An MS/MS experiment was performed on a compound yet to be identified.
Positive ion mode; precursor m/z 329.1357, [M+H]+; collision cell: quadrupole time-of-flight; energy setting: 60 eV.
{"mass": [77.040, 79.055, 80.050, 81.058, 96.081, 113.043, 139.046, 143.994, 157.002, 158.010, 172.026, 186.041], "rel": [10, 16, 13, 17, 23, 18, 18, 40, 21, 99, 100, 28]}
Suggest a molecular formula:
C15H24N2O2S2
Structure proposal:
CCSc1nc(C)c(C(CC)C(=O)N2CCCC(O)C2)s1
